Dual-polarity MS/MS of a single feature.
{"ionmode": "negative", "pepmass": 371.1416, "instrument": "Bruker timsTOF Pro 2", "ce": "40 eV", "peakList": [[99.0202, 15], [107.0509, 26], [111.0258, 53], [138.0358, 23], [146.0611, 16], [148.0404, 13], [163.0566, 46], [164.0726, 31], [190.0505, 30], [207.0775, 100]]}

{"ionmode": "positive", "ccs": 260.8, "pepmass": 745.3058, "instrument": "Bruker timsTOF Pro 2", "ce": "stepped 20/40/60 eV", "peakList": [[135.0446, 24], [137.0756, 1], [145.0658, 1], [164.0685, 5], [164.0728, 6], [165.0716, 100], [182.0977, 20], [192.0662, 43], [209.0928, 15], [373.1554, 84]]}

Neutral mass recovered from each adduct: 372.1489 from 371.1416 as [M-H]-, 372.1493 from 745.3058 as [2M+H]+.
formula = C20H21FN2O4
fragments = from the [2M+H]+ precursor, 373.1554 C20H22FN2O4+, 182.0977 C10H13FNO+, 165.0716 C10H10FO+
smiles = COc1cccc(C(=O)NCC(=O)NC2CCCOc3c(F)cccc32)c1
